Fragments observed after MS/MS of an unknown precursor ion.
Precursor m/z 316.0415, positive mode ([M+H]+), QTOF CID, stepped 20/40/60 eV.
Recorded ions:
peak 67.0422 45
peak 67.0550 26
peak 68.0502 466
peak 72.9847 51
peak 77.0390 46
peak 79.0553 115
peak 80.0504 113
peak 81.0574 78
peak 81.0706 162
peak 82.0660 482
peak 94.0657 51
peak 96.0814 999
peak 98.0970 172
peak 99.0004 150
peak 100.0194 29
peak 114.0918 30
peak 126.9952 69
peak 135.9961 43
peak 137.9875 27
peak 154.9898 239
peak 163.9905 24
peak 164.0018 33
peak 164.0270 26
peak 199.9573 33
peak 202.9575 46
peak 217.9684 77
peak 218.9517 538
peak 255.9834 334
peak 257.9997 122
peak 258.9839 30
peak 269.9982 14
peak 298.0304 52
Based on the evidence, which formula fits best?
C13H14ClNO4S
Predicted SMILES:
C=CCN(C1CC1)S(=O)(=O)c1cc(Cl)ccc1C(=O)O
Record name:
4-chloro-2-[cyclopropyl(prop-2-en-1-yl)sulfamoyl]benzoic acid
